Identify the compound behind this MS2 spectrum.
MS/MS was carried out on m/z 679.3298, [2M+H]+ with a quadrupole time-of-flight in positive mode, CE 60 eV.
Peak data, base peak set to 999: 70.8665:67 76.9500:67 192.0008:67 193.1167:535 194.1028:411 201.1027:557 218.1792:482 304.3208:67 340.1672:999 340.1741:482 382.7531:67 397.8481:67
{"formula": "C16H25N3O3S", "smiles": "CC(C)Nc1ccc(C(=O)NC2CCCCC2S(C)(=O)=O)cn1"}
